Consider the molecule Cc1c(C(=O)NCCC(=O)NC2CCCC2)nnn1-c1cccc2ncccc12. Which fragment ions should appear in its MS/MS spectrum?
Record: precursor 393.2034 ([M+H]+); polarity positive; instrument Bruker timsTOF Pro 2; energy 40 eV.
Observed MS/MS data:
Ion m/z,Relative,ion
128.0505,16,C9H6N+
168.0688,4,
169.0771,6,
171.0564,86,
181.0770,34,
183.0926,46,
197.0957,5,
209.0721,100,
210.1035,5,
226.0984,15,
237.0803,5,C13H9N4O+
238.0983,17,
Collision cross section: 213.5
